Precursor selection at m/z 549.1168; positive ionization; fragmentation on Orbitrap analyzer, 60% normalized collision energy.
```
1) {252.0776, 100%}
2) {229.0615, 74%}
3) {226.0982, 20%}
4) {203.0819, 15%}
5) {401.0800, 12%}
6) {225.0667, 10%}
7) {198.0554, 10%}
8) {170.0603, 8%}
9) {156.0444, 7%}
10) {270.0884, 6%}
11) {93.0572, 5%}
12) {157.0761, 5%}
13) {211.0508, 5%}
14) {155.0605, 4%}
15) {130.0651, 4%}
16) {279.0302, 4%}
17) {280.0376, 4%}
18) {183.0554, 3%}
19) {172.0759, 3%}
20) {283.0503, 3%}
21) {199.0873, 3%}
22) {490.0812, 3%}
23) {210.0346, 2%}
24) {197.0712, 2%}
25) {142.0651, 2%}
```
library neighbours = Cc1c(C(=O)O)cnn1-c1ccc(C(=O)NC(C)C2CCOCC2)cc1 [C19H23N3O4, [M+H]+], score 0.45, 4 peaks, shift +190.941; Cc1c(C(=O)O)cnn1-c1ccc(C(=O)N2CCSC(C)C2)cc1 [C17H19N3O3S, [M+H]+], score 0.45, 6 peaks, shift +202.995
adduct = [M+H]+
neutral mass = 548.1095
formula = C23H16F8N4O3
groups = amide, urea, benzene ring, pyridine, trifluoromethyl, aryl fluoride
smiles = CNC(=O)c1cc(Oc2ccc(NC(=O)Nc3cc(C(F)(C(F)(F)F)C(F)(F)F)ccc3F)cc2)ccn1
name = APS6-45
